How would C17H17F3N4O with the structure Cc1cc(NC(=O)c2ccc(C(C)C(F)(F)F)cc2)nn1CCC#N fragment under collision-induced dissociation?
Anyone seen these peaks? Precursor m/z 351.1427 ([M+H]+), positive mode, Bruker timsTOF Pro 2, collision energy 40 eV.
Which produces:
- MAJOR, >30%: 201.0529 [C10H8F3O+], 280.1063 [C14H13F3N3+], 333.1333 [C17H16F3N4+]
- MODERATE, 5-30%: 145.0272, 173.0580 [C9H8F3+]
